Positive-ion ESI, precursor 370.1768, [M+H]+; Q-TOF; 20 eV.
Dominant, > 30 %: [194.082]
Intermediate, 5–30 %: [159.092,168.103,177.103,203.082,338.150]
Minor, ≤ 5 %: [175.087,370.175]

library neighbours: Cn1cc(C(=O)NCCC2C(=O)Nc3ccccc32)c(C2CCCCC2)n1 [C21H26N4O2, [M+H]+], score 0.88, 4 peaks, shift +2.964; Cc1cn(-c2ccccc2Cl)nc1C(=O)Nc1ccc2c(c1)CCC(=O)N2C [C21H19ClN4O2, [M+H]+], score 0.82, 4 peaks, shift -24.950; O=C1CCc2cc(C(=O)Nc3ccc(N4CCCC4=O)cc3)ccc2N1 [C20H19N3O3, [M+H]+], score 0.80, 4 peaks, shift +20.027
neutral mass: 369.1689
formula: C20H23N3O4
neutral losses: CH4O (methanol) to 338.150
smiles: CCc1[nH]c(C(=O)Nc2ccccc2N2CCCC2=O)c(C)c1C(=O)OC
name: methyl 2-ethyl-4-methyl-5-{[2-(2-oxopyrrolidin-1-yl)phenyl]carbamoyl}-1H-pyrrole-3-carboxylate
